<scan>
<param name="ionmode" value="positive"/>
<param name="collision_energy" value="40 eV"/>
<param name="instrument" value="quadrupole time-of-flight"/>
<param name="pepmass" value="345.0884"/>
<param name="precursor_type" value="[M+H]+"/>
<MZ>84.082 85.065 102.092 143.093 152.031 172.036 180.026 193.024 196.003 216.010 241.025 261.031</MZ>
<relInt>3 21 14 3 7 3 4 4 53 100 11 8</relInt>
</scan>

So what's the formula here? C15H15F3N2O2S. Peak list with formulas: 261.031 C10H8F3N2OS+; 216.010 C9H5F3NS+; 172.036 C8H5F3N+; 152.031 C8H4F2N+; 102.092 C5H12NO+; 85.065 C5H9O+; 84.082 C5H10N+. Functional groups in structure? amide; nitrile; thioether; benzene ring; trifluoromethyl. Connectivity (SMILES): N#Cc1ccc(SCC(=O)NC2CCOCC2)cc1C(F)(F)F.
